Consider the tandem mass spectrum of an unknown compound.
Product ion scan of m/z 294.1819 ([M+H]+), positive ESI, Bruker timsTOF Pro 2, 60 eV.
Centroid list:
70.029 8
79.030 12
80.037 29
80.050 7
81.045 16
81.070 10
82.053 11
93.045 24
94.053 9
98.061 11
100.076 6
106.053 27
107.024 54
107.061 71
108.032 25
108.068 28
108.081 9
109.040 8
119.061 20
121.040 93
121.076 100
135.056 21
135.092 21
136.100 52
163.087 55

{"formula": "C15H23N3O3", "smiles": "COCC1COCCN1C(=O)c1cnc2n1CCCCC2"}
